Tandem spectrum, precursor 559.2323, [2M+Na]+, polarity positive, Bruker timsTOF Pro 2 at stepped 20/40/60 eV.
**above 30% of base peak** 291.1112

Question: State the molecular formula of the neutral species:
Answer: C16H16N2O2
